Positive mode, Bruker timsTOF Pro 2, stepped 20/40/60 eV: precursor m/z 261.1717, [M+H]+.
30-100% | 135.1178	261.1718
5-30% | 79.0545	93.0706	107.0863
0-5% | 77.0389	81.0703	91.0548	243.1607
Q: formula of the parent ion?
C14H21N4O+
Which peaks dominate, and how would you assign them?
243.1607 C14H19N4+; 135.1178 C10H15+; 107.0863 C8H11+; 93.0706 C7H9+; 79.0545 C6H7+
Annotate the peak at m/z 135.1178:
C10H15+
Which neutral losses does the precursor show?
H2O (water) to 243.1607
Candidate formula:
C14H20N4O
Sum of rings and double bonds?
7
Structure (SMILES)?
O=C(NCc1nnc[nH]1)C12CC3CC(CC(C3)C1)C2
